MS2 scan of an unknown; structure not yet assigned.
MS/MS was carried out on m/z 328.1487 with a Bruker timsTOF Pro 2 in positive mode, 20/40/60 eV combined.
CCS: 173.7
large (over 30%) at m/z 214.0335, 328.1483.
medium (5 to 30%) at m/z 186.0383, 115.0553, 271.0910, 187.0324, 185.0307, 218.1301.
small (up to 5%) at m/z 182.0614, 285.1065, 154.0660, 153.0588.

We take [M+H]+, so the intact neutral weighs 328.1487 - 1.0073 = 327.1414 Da.
Searched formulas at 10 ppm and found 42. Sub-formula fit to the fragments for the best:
C18H21N3OS +2.7 ppm, 97%
C10H17N9O4 +3.3 ppm, 89%
C8H19F2N9OS +3.9 ppm, 91%
C10H25N5O3S2 +4.7 ppm, 89%
Formula C18H21N3OS matches the most product ion signal (+2.7 ppm, 10 rings plus double bonds).
Fragment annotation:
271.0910 C15H15N2OS+, loss of C3H7N
214.0335 C12H8NOS+, loss of C6H14N2
187.0324 C10H7N2S+, loss of C8H15NO
186.0383 C11H8NS+, loss of C7H14N2O
185.0307 C11H7NS+, loss of C7H15N2O
Matched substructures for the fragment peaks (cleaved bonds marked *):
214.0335 *C(=O)c1cccnc1Sc1ccccc1
186.0383 *c1cccnc1Sc1ccccc1
185.0307 *c1cccnc1Sc1ccccc1
All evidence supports C18H21N3OS with the connectivity CN1CCCN(C(=O)c2cccnc2Sc2ccccc2)CC1.
